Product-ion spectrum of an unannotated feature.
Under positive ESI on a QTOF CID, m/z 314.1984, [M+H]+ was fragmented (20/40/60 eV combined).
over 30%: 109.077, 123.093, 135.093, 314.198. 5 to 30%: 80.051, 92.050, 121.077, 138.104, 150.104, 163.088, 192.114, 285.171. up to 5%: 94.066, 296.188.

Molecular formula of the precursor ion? C17H24N5O+. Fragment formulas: 285.171 C16H21N4O+; 150.104 C8H12N3+; 135.093 C8H11N2+; 123.093 C7H11N2+; 109.077 C6H9N2+. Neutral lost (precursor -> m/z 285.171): CH3N. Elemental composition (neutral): C17H23N5O. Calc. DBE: 9. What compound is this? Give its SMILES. Cc1c(C2CNCC2C(=O)N(C)Cc2ccccn2)cnn1C.
